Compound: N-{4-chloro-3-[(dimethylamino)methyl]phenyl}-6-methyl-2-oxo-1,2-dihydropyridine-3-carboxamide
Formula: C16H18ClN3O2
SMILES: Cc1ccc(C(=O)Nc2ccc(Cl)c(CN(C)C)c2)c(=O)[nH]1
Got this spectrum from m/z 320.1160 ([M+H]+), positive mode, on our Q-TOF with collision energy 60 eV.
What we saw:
> 30 %: m/z 108.045, 136.040
5–30 %: m/z 80.050, 140.027, 167.073, 168.081, 179.063, 193.076, 194.084, 197.076, 211.087, 221.071, 222.079, 229.053
Collision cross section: 178.7
